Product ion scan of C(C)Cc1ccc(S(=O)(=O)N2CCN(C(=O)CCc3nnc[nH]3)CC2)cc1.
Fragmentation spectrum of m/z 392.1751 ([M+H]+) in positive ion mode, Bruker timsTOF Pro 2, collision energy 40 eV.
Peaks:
m/e:
85.076 86.084 96.056 119.086 124.051 147.092 183.048 269.133
Abund:
30 13 52 6 100 2 6 70
Ion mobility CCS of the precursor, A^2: 192.5
